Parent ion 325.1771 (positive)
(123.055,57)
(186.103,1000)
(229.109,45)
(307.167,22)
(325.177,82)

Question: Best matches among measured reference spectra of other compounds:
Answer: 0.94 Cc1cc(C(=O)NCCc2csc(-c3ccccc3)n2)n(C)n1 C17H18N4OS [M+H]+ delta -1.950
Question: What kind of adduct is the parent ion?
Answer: [M+H]+
Question: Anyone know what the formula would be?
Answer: C17H20N6O
Question: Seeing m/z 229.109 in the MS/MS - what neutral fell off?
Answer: C5H8N2
Question: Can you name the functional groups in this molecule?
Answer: amide, benzene ring, pyrazole
Question: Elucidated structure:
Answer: Cc1cc(C(=O)NCCc2nnc(-c3ccccc3)n2C)n(C)n1
Question: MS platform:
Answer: Orbitrap ID-X
Question: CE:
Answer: NCE 30%
